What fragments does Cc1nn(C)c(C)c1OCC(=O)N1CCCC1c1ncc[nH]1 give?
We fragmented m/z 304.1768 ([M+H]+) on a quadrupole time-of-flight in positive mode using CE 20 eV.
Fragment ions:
[82.0531 67, 95.0611 5, 98.0603 8, 119.0611 5, 121.0763 15, 127.0870 9, 136.0870 13, 138.1028 63, 151.1109 7, 167.0817 29, 178.0979 8, 179.1056 75, 189.1144 8, 235.1559 6, 286.1669 16, 304.1770 100]
